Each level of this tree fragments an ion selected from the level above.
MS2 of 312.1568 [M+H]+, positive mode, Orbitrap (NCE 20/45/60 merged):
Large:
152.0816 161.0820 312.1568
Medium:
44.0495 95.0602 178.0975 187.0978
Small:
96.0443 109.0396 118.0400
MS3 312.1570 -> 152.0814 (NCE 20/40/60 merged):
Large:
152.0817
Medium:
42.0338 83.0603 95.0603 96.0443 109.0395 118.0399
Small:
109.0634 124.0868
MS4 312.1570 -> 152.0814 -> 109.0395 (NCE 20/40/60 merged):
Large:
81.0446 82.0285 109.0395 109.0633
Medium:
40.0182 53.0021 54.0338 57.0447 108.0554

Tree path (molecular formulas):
C15H18N7O+ -(C8H8N4)-> C7H10N3O+ -(C2H5N)-> C5H5N2O+
FORMULA	C15H17N7O
SMILES	COc1ccnc(N2CCN(c3ncnc4[nH]ccc34)CC2)n1
